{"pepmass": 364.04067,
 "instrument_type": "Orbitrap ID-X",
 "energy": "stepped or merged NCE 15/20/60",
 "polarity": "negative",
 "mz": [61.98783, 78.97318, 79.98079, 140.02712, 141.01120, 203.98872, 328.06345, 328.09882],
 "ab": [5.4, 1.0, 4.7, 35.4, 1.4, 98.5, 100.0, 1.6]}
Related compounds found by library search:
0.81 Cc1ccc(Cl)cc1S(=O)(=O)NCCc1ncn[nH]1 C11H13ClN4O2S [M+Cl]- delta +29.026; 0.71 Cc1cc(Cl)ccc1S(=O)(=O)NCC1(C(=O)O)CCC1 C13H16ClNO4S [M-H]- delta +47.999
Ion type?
[M+Cl]-
neutral_monoisotopic_mass:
329.0713
What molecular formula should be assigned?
C12H16ClN5O2S
Annotate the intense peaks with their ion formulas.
328.06345 C12H15ClN5O2S-, 203.98872 C7H7ClNO2S-, 79.98079 H2NO2S-
Which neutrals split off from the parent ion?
ClH (hydrogen chloride) to 328.06345
Elucidated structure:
Cc1cc(S(=O)(=O)NCc2nc(N(C)C)n[nH]2)ccc1Cl
